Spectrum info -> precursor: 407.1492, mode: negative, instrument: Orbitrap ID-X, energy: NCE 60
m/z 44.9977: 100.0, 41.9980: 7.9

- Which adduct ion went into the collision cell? [M+HCOO]-
- Neutral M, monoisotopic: 362.1510
- Which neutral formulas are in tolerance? C18H23ClN4O2 (+0.1 ppm), C14H28ClFO7 (+0.7 ppm), C24H23FS (+1.5 ppm); 45 CHNOPSFCl formulas within 5 ppm
- Composition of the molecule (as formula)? C18H23ClN4O2
- Annotate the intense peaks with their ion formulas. 41.9980 CNO-
- Which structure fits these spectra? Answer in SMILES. CCc1nnc(CNc2ccc(C(=O)N3CCCCC3C)c(Cl)c2)o1
